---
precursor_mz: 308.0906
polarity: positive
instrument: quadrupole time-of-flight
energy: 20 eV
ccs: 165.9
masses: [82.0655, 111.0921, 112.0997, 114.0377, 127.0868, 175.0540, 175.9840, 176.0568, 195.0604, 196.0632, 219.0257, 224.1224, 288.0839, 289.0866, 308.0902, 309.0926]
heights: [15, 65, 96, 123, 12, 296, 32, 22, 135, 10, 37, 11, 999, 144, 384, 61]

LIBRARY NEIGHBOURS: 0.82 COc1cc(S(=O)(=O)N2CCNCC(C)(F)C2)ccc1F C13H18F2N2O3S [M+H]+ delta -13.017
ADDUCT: [M+H]+
NEUTRAL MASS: 307.0824
FORMULA: C11H18FN3O2S2
PRECURSOR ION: C11H19FN3O2S2+
FRAGMENTS: 288.0839 C11H18N3O2S2+; 219.0257 C7H11N2O2S2+; 195.0604 C6H12FN2O2S+; 175.9840 C5H6NO2S2+; 175.0540 C6H11N2O2S+; 114.0377 C5H8NS+; 112.0997 C6H12N2+; 111.0921 C6H11N2+
NEUTRAL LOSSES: FH (hydrogen fluoride) to 288.0839
SMILES: O=S(=O)(c1sc(C)nc1C)N1CCNCC(C)(F)C1
